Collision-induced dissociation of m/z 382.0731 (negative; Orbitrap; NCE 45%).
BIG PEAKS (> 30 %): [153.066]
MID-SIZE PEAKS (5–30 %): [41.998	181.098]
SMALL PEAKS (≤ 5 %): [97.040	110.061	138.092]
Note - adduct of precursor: [M-H]-. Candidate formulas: C17H19Cl2N3O3 (+0.1 ppm), C10H18ClF4N5O2S (-0.5 ppm), C11H24F2NO5PS2 (+0.6 ppm), C12H19Cl2F4N3O2 (+3.5 ppm), C9H17ClF3N5O6 (-4.1 ppm); 76 CHNOPSFCl formulas within 5 ppm. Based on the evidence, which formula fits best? C17H19Cl2N3O3. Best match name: N-[(2,4-dichlorophenyl)methyl]-2-{2,4-dioxo-1,3-diazaspiro[4.4]nonan-3-yl}propanamide. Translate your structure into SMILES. CC(C(=O)NCc1ccc(Cl)cc1Cl)N1C(=O)NC2(CCCC2)C1=O.
